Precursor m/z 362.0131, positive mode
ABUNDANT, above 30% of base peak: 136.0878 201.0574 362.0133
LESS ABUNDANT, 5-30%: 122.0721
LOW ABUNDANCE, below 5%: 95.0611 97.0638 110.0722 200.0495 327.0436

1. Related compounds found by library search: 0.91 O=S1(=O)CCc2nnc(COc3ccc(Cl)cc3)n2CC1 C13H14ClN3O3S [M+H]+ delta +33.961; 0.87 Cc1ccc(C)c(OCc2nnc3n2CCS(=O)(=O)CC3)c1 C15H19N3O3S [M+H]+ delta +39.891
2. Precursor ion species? [M+H]+
3. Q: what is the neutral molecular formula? C13H13Cl2N3O3S
4. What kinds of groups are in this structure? sulfone, benzene ring, aryl chloride
5. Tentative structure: O=S1(=O)CCc2nnc(COc3ccc(Cl)cc3Cl)n2CC1
6. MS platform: Bruker timsTOF Pro 2
7. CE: 20/40/60 eV combined
8. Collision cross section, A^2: 181.3
